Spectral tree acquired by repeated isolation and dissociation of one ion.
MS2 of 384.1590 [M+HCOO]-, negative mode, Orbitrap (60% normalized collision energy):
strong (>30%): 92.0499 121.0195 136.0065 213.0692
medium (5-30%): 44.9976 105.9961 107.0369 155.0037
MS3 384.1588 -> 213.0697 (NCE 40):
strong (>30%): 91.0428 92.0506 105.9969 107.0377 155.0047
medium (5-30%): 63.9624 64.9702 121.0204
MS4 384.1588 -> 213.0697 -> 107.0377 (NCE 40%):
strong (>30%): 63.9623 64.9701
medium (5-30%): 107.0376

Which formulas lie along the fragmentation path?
C17H26N3O5S- -(C8H13NO3)-> C9H13N2O2S- -(C3H8NOS)-> C6H5NO-
{"formula": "C16H25N3O3S", "smiles": "CC(C)NS(=O)(=O)c1ccc(NC(=O)NC2CCCCC2)cc1", "name": "4-{[(cyclohexylamino)carbonyl]amino}-N-isopropylbenzenesulfonamide"}
